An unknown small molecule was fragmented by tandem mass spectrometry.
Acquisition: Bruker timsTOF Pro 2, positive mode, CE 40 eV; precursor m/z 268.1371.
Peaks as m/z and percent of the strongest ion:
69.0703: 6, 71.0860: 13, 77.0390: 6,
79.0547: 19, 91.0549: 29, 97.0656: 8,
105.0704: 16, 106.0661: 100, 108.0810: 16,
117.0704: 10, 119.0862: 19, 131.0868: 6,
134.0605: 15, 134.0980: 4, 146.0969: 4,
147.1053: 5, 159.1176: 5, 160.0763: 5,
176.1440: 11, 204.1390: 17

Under [M+H]+, neutral M equals 268.1371 - 1.0073 = 267.1298 Da.
Candidate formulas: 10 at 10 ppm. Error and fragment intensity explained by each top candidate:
C12H15F2N5 +1.0 ppm, 94%
C14H21NO2S +2.0 ppm, 100%
C7H18FN7OS +7.7 ppm, 98%
In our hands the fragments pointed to C14H21NO2S: +2.0 ppm, RDBE 5.
Going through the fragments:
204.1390 C13H18NO+, loss of CH4OS
176.1440 C12H18N+, loss of C2H4O2S
134.0605 C8H8NO+, loss of C6H14OS
108.0810 C7H10N+, loss of C7H12O2S
106.0661 C7H8N+, loss of C7H14O2S
97.0656 C6H9O+, loss of C8H13NOS
91.0549 C7H7+, loss of C7H15NO2S; benzyl/tropylium
79.0547 C6H7+, loss of C8H15NO2S
71.0860 C5H11+, loss of C9H11NO2S
Proposed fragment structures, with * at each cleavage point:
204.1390 *Cc1cccc(NC(=O)C(CC)CC)c1
134.0605 *Cc1cccc(NC(*)=O)c1
108.0810 *Cc1cccc(N*)c1
106.0661 *Cc1cccc(N*)c1
Formula C14H21NO2S - structure CCC(CC)C(=O)Nc1cccc(CS(C)=O)c1.
